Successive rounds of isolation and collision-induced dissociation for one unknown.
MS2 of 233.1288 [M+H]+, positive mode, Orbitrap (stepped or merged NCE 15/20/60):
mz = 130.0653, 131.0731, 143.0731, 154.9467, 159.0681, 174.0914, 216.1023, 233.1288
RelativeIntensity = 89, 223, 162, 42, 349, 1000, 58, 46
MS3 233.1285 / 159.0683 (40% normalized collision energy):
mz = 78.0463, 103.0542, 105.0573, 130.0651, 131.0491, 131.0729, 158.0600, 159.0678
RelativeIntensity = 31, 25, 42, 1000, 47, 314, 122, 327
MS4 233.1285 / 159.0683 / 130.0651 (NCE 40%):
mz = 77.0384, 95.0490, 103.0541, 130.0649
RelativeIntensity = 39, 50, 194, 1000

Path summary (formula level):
C13H17N2O2+, minus C3H8NO gives C10H9NO+, minus CHO gives C9H8N+
Formula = C13H16N2O2
Np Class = Alkaloids; Tryptophan alkaloids; Simple indole alkaloids
Smiles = COc1ccc2[nH]cc(CCNC(C)=O)c2c1
Name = Melatonin
